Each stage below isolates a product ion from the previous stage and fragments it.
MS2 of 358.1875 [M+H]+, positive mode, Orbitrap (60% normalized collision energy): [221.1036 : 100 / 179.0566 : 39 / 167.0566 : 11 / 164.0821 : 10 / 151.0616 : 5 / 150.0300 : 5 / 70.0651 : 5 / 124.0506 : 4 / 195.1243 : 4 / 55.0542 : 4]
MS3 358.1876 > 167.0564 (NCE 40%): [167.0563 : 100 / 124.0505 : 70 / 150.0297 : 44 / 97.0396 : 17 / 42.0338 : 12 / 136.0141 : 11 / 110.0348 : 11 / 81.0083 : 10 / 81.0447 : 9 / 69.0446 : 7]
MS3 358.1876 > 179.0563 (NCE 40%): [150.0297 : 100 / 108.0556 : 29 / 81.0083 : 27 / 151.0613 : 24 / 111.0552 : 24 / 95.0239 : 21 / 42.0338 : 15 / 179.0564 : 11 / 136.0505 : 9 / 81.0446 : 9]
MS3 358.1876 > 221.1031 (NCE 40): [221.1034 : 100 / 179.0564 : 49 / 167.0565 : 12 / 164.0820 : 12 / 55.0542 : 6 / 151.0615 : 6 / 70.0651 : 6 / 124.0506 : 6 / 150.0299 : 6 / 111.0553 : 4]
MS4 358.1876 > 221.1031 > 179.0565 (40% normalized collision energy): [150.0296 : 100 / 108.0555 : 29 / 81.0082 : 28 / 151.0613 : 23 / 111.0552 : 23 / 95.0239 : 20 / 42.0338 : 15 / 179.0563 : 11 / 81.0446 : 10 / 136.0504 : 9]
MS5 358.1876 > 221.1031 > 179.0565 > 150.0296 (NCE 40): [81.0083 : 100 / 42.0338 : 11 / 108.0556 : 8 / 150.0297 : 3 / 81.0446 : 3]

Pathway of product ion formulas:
C18H24N5O3+ -(C12H17NO)-> C6H7N4O2+
C18H24N5O3+ -(C11H17NO)-> C7H7N4O2+
C18H24N5O3+ -(C8H11NO)-> C10H13N4O2+ -(C3H6)-> C7H7N4O2+ -(CH3N)-> C6H4N3O2+
- Anyone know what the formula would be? C18H23N5O3
- In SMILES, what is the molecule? COc1ccc(NC(=O)Nc2cnc(OC)nc2N2CCCC2)c(C)c1
